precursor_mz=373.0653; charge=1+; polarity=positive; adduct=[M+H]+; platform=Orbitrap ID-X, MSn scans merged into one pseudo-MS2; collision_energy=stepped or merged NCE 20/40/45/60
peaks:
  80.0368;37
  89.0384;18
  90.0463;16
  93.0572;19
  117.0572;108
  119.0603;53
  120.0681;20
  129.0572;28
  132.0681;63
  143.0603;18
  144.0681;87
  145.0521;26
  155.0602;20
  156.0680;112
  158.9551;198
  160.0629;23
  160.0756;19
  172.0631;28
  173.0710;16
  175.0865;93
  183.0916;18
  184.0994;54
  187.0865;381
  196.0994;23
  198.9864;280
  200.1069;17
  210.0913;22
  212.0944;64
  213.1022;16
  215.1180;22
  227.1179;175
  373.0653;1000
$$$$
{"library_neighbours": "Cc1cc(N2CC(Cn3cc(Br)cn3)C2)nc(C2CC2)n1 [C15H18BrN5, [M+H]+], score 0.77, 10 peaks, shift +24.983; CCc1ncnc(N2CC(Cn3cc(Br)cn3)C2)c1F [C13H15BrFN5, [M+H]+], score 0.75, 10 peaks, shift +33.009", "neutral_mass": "372.0586", "formula": "C17H17BrN4O", "smiles": "COc1ccc2nccc(N3CC(Cn4cc(Br)cn4)C3)c2c1"}
